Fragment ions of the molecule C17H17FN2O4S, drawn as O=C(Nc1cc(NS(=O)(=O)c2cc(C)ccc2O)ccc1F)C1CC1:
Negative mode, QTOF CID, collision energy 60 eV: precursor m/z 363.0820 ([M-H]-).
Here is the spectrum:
#,m/z,abundance,ion
1,122.0371,1000,
2,106.0419,194,C7H6O-
3,107.0493,131,C7H7O-
4,124.0205,46,
5,145.0397,30,C8H5N2O-
CCS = 191.3
